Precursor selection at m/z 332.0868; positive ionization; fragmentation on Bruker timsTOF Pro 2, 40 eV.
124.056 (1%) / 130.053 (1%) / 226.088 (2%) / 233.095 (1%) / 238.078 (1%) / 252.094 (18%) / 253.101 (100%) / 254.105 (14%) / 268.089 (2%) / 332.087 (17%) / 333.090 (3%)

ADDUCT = [M+H]+
NEUTRAL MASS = 331.0791
FORMULA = C16H14FN3O2S
RDBE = 11
GROUPS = sulfone, aniline nitrogen, benzene ring, pyrimidine, aryl fluoride
SMILES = Cc1ccc(Nc2ncnc3ccc(S(C)(=O)=O)cc23)cc1F
